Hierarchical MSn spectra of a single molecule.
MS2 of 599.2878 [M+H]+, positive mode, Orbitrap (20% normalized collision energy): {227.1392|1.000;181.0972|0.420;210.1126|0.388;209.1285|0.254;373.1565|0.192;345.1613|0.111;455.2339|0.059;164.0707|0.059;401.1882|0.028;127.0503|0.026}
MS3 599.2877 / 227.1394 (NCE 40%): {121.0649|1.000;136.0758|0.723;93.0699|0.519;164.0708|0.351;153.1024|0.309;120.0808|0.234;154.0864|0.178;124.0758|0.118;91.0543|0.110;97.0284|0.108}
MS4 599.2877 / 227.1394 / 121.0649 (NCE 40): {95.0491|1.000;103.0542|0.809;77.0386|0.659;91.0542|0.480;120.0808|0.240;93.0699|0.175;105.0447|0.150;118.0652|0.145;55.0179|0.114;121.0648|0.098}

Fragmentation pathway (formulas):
C31H40FN4O7+, minus C20H21FN2O4 gives C11H19N2O3+, minus C3H10N2O2 gives C8H9O+
FORMULA: C31H39FN4O7
CLASS: Organic acids and derivatives > Carboxylic acids and derivatives > Carboxylic acid derivatives
SMILES: CCOC(=O)C=CC(CC1CCNC1=O)NC(=O)C(CC(=O)C(NC(=O)c1cc(C)on1)C(C)C)Cc1ccc(F)cc1
NAME: Rupintrivir
